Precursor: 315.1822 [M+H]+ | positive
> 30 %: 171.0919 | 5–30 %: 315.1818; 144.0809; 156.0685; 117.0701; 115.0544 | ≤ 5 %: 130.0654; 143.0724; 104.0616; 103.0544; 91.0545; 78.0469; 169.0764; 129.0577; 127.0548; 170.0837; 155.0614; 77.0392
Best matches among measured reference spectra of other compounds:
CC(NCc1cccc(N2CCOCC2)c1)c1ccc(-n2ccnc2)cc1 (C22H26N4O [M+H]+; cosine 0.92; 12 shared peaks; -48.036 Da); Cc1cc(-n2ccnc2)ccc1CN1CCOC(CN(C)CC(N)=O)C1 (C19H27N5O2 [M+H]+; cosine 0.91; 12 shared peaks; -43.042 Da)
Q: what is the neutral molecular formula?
C17H22N4O2
Major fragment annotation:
171.0919 C11H11N2+, 156.0685 C10H8N2+, 130.0654 C9H8N+, 117.0701 C9H9+, 115.0544 C9H7+
Substructure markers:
91.0545 = benzyl/tropylium
Elucidated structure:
COC1CC(C(N)=O)N(Cc2ccc(-n3ccnc3)cc2C)C1
Instrument:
Bruker timsTOF Pro 2
Energy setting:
stepped 20/40/60 eV
